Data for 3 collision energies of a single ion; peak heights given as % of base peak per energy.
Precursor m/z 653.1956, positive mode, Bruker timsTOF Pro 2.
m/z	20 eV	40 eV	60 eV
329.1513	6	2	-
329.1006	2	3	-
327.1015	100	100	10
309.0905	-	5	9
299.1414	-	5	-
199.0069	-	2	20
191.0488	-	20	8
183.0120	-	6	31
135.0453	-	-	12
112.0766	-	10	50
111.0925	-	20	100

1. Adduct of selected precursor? [2M+H]+
2. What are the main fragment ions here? 191.0488 C6H11N2O3S+; 183.0120 C8H7O3S+; 135.0453 C8H7O2+; 112.0766 C6H10NO+; 111.0925 C6H11N2+
3. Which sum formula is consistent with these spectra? C14H18N2O5S
4. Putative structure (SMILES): O=C1CCCN1CCNS(=O)(=O)c1ccc2c(c1)OCCO2
